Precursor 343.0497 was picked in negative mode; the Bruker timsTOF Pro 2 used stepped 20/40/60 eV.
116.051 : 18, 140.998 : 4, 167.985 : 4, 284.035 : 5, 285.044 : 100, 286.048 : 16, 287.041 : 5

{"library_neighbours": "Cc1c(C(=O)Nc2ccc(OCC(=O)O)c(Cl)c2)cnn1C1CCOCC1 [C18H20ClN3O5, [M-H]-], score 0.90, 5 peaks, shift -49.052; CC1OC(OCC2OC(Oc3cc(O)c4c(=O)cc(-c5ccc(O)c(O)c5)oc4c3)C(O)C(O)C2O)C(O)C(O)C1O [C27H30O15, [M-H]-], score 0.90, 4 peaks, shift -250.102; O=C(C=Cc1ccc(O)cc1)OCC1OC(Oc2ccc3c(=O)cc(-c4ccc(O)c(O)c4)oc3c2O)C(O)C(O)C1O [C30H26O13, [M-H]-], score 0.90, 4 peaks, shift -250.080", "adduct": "[M-H]-", "formula": "C17H13ClN2O4", "precursor_ion": "C17H12ClN2O4-", "fragments": "285.044 C15H10ClN2O2-, 284.035 C15H9ClN2O2-, 116.051 C8H6N-", "smiles": "N#CCc1ccc(C(=O)Nc2ccc(OCC(=O)O)c(Cl)c2)cc1"}
